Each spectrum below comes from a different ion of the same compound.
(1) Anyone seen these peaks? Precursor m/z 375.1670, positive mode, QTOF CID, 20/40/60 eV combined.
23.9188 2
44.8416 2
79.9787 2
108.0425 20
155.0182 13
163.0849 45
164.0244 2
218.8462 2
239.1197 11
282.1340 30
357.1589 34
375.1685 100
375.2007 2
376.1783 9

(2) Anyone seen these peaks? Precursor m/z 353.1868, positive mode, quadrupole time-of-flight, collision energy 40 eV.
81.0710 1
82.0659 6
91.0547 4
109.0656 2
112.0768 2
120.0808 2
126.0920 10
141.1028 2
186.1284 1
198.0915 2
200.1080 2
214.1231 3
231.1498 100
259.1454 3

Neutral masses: 352.1778 from 375.1670 as [M+Na]+, 352.1795 from 353.1868 as [M+H]+.
Molecular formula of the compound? C21H24N2O3. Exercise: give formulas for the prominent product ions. from the [M+Na]+ precursor, 357.1589 C21H22N2NaO2+, 282.1340 C15H19N2NaO2+, 239.1197 C15H15N2O+, 163.0849 C7H12N2NaO+, 108.0425 C4H7NNaO+. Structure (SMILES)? c1ccccc1OC(C(=O)N1CCC(CC(N)=O)CC1)c1ccccc1.
